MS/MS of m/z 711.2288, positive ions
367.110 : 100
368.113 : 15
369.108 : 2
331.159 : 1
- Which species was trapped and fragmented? [2M+Na]+
- Which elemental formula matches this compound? C18H20N2O3S
- Instrument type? Bruker timsTOF Pro 2
- Collision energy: 20 eV
- Collision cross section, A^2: 252.5
